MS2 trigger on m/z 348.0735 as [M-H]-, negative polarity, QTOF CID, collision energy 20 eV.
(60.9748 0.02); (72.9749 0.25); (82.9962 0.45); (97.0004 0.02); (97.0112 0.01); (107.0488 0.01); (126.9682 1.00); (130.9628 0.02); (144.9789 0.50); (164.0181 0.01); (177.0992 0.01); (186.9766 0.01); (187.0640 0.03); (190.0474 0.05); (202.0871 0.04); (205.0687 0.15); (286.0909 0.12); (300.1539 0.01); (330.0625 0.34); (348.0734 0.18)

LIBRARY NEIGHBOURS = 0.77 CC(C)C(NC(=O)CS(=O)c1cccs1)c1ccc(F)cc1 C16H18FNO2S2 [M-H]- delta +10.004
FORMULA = C17H19NO3S2
NEUTRAL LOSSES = H2O (water) to 330.0625
GROUPS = amide, methoxy, benzene ring, thiophene
SMILES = COc1ccc(C(NC(=O)CS(=O)c2cccs2)C2CC2)cc1
NAME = N-[cyclopropyl(4-methoxyphenyl)methyl]-2-(thiophene-2-sulfinyl)acetamide
